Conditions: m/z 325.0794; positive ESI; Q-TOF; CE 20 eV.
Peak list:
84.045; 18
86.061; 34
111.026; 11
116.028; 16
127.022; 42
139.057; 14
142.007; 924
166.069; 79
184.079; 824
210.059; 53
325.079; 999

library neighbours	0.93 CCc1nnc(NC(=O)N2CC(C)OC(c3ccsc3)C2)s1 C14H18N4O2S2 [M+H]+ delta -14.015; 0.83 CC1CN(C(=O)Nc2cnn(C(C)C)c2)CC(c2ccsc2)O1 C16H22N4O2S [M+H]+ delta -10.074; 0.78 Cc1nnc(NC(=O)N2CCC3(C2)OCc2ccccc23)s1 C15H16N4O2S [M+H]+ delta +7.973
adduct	[M+H]+
candidate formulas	C11H10F2N8S (+1.2 ppm), C13H16N4O2S2 (+2.0 ppm), C15H14F2N2O2S (-7.0 ppm), C11H7F3N8O (+8.1 ppm); 90 CHNOPSFCl formulas within 10 ppm
formula	C13H16N4O2S2
fragments	210.059 C10H12NO2S+; 184.079 C9H14NOS+; 166.069 C9H12NS+; 142.007 C4H4N3OS+; 127.022 C6H7OS+; 86.061 C4H8NO+
rdbe	8
groups	urea; morpholine; thiophene
smiles	Cc1nnc(NC(=O)N2CC(C)OC(c3ccsc3)C2)s1
